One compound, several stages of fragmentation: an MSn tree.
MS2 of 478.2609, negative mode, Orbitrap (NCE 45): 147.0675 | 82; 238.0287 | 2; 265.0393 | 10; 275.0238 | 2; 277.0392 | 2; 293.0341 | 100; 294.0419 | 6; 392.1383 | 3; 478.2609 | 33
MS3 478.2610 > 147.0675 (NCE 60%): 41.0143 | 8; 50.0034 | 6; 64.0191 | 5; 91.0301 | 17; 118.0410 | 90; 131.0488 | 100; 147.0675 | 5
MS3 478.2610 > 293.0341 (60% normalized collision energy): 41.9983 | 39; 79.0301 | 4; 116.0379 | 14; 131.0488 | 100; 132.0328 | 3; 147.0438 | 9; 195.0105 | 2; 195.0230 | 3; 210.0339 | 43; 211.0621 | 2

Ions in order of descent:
C27H33FN5O2- -(C20H26FNO2)-> C7H7N4-
1. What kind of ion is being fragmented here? [M-H]-
2. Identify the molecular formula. C27H34FN5O2
3. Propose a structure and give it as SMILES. CN1C(=O)C(F)=CC2(C)C3CCC4(C)C(C(=O)NCc5nc6ncccc6[nH]5)CCC4C3CCC12
